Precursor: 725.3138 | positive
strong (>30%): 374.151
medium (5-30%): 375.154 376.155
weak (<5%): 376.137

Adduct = [2M+Na]+
Neutral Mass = 351.1617
Formula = C17H25N3O3S
Precursor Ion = C34H50N6NaO6S2+
Fragments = 374.151 C17H25N3NaO3S+
Instrument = Bruker timsTOF Pro 2
Collision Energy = 40 eV
Ccs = 261.7
